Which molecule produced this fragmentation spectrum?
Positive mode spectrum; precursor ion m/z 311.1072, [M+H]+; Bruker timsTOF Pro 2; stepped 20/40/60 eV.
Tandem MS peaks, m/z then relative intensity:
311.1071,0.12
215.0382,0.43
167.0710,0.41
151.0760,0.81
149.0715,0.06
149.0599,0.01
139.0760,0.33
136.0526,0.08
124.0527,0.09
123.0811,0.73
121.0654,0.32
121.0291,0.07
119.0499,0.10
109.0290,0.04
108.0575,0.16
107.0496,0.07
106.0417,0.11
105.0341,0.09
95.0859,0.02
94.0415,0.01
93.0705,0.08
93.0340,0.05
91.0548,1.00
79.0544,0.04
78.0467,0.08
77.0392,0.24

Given [M+H]+, one obtains M = 311.1072 - 1.0073 = 310.0999 Da.
Accurate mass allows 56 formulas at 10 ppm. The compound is C14H18N2O4S (+3.9 ppm, 7 rings plus double bonds).
Working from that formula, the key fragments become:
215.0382 C9H11O4S+, loss of C5H8N2
151.0760 C9H11O2+, loss of C5H8N2O2S
139.0760 C8H11O2+, loss of C6H8N2O2S
123.0811 C8H11O+, loss of C6H8N2O3S
121.0654 C8H9O+, loss of C6H10N2O3S
108.0575 C7H8O+, loss of C7H11N2O3S
106.0417 C7H6O+, loss of C7H13N2O3S
91.0548 C7H7+, loss of C7H12N2O4S
77.0392 C6H5+, loss of C8H14N2O4S; phenyl
Putative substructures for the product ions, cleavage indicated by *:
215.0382 *S(=O)(=O)c1cc(OC)c(C)cc1OC
151.0760 *c1cc(OC)c(C)cc1OC
Best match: 1-(2,5-dimethoxy-4-methylbenzenesulfonyl)-3,5-dimethyl-1H-pyrazole (C14H18N2O4S), SMILES COc1cc(S(=O)(=O)n2nc(C)cc2C)c(OC)cc1C
